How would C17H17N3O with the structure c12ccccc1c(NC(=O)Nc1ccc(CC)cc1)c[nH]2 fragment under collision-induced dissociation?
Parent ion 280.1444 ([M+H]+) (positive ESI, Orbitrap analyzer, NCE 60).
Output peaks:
79.054   62 "C6H7+"
93.057   28 "C6H7N+"
94.065   58 "C6H8N+"
106.065   999 "C7H8N+"
116.049   32 "C8H6N+"
117.057   21 "C8H7N+"
122.096   54 "C8H12N+"
132.068   41 "C8H8N2+"
133.076   753 "C8H9N2+"
134.060   22 "C8H8NO+"
